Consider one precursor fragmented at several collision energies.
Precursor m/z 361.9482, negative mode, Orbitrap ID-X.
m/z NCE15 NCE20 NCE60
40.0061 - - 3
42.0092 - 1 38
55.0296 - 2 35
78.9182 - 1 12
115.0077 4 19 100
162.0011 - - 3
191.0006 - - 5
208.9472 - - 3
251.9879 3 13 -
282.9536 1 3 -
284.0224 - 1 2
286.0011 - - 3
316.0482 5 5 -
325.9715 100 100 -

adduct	[M+Cl]-
formula	C10H10BrN5OS
smiles	Cn1nnnc1SCC(=O)Nc1cccc(Br)c1
